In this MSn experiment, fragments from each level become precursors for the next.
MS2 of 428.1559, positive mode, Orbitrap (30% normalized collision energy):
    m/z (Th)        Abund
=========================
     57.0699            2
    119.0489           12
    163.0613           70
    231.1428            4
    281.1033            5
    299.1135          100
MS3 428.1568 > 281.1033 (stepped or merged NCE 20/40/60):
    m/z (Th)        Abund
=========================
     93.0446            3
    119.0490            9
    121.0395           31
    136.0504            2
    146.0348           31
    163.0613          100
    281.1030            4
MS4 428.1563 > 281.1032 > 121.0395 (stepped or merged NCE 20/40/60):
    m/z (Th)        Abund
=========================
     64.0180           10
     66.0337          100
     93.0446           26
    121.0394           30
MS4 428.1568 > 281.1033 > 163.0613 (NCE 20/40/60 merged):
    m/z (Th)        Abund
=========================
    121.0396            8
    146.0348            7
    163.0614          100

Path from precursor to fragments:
C20H22N5O6+ -(C5H9NO4)-> C15H13N4O2+ -(C8H6O)-> C7H7N4O+
Question: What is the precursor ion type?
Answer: [M+H]+
Question: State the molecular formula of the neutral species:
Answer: C20H21N5O6
Question: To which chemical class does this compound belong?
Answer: Organic acids and derivatives > Carboxylic acids and derivatives > Amino acids, peptides, and analogues
Question: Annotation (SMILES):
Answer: Nc1nc(=O)c2c(CCc3ccc(C(=O)NC(CCC(=O)O)C(=O)O)cc3)c[nH]c2[nH]1
